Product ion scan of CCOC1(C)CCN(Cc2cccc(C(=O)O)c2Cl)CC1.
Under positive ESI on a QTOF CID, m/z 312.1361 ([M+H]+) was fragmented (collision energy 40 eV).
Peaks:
[87.0812,2] <C5H11O+>,[105.0340,7] <C7H5O+>,[133.0288,25] <C8H5O2+>,[169.0055,100] <C8H6ClO2+>,[312.1366,6] <C16H23ClNO3+>
